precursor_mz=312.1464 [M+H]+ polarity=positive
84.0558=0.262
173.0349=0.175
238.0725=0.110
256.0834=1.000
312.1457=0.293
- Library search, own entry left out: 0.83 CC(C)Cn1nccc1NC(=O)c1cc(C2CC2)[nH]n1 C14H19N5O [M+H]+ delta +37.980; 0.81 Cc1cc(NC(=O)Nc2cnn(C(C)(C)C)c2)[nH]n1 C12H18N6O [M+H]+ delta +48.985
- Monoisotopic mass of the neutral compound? 311.1382
- Give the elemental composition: C16H17N5O2
- Top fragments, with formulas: 256.0834 C12H10N5O2+, 238.0725 C12H8N5O+, 173.0349 C9H5N2O2+, 84.0558 C3H6N3+
- Substructures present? amide, benzene ring, pyrazole
- Canonical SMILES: CCC(C)n1nccc1NC(=O)c1n[nH]c2ccccc2c1=O
- Instrument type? Bruker timsTOF Pro 2
- Collision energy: 20 eV
- CCS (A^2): 173.1
